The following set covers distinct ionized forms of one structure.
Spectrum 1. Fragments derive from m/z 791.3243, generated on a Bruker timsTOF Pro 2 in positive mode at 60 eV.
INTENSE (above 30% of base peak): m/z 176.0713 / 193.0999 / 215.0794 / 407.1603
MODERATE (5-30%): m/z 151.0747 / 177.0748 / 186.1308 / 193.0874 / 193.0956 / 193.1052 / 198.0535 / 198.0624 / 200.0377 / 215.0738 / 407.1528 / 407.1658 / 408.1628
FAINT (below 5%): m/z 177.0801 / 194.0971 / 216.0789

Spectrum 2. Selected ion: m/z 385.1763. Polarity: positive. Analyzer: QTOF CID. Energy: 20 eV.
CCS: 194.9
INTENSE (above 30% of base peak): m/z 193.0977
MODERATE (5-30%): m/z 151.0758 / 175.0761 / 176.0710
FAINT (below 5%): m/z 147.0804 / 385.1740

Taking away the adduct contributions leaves 384.1675 from 791.3243 as [2M+Na]+; 384.1690 from 385.1763 as [M+H]+.
Formula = C21H24N2O5
Fragments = from the [M+H]+ precursor, 193.0977 C10H13N2O2+; 176.0710 C10H10NO2+; 175.0761 C11H11O2+; 151.0758 C9H11O2+
Smiles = CC(CC(=O)O)(NC(=O)c1cc2c([nH]c1=O)CCCC2)c1cccc(OC)c1
